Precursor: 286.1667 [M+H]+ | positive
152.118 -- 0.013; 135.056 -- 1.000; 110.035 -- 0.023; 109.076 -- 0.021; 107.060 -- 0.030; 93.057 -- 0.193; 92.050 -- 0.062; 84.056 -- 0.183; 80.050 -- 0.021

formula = C15H19N5O
fragments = 135.056 C7H7N2O+; 107.060 C6H7N2+; 93.057 C6H7N+; 92.050 C6H6N+; 84.056 C3H6N3+
smiles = C1CCC(n2nccc2NC(=O)NCc2ccncc2)C1
instrument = Bruker timsTOF Pro 2
collision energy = 40 eV
ccs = 177.7
